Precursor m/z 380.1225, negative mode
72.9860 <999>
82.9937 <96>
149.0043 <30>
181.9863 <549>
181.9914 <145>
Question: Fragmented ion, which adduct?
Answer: [M-H]-
Question: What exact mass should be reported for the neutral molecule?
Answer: 381.1293
Question: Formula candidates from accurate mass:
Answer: C16H23N5O2S2 (+1.2 ppm), C21H23N3S2 (-9.3 ppm), C17H13F2N9 (+9.4 ppm); 117 CHNOPSFCl formulas within 10 ppm
Question: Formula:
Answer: C16H23N5O2S2
Question: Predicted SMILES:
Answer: s1c(NC(=O)NCC2CN(CC(C)C)CCO2)nnc1-c1ccsc1
Question: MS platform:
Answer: Bruker timsTOF Pro 2
Question: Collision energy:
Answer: 60 eV
Question: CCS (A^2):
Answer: 208.7
